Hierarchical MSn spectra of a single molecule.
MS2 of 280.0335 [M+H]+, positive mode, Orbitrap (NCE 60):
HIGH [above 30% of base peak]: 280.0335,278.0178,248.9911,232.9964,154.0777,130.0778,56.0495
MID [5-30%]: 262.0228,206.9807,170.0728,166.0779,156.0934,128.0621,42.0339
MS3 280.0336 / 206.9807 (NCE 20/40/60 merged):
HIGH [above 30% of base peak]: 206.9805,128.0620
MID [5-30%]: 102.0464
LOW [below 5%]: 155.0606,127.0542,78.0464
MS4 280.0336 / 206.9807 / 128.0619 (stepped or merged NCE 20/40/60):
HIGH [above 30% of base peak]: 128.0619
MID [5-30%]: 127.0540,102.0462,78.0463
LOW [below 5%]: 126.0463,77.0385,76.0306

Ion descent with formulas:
C13H15BrNO+, minus C3H7NO gives C10H8Br+, minus Br gives C10H8+
Based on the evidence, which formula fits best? C13H14BrNO
Structure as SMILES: O=C1c2cc(Br)ccc2CC12CCNCC2
